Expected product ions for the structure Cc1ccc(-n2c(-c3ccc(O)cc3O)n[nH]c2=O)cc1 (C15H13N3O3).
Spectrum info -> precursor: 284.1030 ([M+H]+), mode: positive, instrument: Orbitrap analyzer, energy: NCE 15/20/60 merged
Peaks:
79.0538 6 C6H7+
91.0538 5 C7H7+
94.0648 6
96.0440 13
106.0647 13
107.0726 7
134.0472 9
284.1030 100 C15H14N3O3+
